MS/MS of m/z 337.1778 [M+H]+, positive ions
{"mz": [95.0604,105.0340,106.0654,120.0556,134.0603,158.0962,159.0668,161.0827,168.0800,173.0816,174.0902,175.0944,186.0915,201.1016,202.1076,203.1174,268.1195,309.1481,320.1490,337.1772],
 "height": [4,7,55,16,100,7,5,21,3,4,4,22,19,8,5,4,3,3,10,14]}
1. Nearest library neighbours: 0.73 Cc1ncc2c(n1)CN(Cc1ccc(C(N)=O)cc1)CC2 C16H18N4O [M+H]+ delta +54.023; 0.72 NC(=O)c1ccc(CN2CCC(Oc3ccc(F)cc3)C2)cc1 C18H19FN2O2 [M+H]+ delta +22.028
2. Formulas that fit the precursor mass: C18H20N6O (+2.0 ppm), C17H24F4O2 (-2.1 ppm), C17H24N2O5 (+6.0 ppm), C13H26FN4O3P (-6.3 ppm), C17H27F3OS (-8.8 ppm); 41 CHNOPSFCl formulas within 10 ppm
3. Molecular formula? C18H20N6O
4. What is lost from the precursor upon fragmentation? H3N (ammonia) to 320.1490
5. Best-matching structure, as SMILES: n1ccn2nc(NC3CCN(Cc4ccc(C(N)=O)cc4)C3)ccc12
6. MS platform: Bruker timsTOF Pro 2
7. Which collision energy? 40 eV
8. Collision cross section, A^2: 167.8
